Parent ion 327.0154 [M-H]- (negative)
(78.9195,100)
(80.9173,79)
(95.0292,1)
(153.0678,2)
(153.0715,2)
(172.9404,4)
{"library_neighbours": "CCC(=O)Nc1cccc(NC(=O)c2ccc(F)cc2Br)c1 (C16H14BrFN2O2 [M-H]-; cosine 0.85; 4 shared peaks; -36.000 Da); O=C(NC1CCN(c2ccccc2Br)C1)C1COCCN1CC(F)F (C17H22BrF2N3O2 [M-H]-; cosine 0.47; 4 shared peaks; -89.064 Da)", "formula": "C13H14BrFN2O2", "fragments": "172.9404 C6H3BrF-, 78.9195 Br-", "diagnostic_ions": "78.9195 = bromide", "rdbe": "7", "smiles": "NC(=O)C1CCCC1NC(=O)c1ccc(Br)c(F)c1", "instrument": "Bruker timsTOF Pro 2", "collision_energy": "60 eV", "ccs": "165.5"}
